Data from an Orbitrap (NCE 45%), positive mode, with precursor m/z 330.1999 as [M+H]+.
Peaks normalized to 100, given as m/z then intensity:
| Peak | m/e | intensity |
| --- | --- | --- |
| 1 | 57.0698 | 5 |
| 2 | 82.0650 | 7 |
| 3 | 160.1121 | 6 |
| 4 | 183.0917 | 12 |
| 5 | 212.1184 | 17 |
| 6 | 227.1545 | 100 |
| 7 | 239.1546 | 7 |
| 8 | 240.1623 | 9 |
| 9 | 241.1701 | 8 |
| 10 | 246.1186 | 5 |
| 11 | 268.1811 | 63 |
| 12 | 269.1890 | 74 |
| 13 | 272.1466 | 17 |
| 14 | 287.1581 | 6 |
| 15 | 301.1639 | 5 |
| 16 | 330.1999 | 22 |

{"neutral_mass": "329.1926", "precursor_ion": "C19H28N3S+", "fragments": "269.1890 C17H23N3+, 268.1811 C17H22N3+, 227.1545 C15H19N2+", "formula": "C19H27N3S", "rdbe": "8", "groups": "secondary amine, thioether, benzene ring, piperidine", "smiles": "CCSC1=NC2(CCNCC2)N=C1c1ccc(C(C)(C)C)cc1"}
